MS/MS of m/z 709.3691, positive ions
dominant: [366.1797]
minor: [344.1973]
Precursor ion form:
[2M+Na]+
Give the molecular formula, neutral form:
C19H25N3O3
Parent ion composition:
C38H50N6NaO6+
Instrument:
Bruker timsTOF Pro 2
CE:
20/40/60 eV combined
CCS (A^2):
266.3
